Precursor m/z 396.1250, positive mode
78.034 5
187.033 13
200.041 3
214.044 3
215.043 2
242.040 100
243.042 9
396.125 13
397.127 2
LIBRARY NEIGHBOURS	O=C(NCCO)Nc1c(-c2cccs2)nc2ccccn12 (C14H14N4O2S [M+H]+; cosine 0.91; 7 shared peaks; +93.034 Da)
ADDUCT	[M+H]+
FORMULA	C18H17N7O2S
PRECURSOR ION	C18H18N7O2S+
GROUPS	urea; pyridine; thiophene; imidazole
SMILES	O=C(Nc1c(-c2cccs2)nc2ccccn12)NC1COCC1n1ccnn1
INSTRUMENT	Bruker timsTOF Pro 2
COLLISION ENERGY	20/40/60 eV combined
CCS	186.7
